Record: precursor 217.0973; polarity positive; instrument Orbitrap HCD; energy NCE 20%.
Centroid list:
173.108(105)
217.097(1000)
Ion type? [M+H]+
Formula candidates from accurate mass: C12H12N2O2 (+0.7 ppm), C7H15F3N2S (-3.6 ppm), C7H13ClN6 (+4.6 ppm); 5 CHNOPSFCl formulas within 5 ppm
Neutral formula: C12H12N2O2
Key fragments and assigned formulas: 173.108 C11H13N2+
From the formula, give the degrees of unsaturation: 8
Present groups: carboxylic acid, benzene ring, pyrazole
Resolved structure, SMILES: Cc1cccc(-n2ncc(C(=O)O)c2C)c1
